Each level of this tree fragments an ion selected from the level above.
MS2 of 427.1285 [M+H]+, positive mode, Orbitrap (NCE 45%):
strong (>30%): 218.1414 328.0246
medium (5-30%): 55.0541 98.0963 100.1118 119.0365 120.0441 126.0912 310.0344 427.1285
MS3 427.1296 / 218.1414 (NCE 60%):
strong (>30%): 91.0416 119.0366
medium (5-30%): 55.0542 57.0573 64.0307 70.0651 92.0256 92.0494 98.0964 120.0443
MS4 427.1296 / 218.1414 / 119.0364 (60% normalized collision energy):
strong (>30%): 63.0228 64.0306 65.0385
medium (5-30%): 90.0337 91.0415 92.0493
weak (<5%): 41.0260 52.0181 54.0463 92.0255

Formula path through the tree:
C20H22F3N2O3S+, minus C7H4F3O2S gives C13H18N2O+, minus C6H13N gives C7H5NO+
formula	C20H21F3N2O3S
smiles	O=C(c1ccc(NS(=O)(=O)c2cccc(C(F)(F)F)c2)cc1)N1CCCCCC1
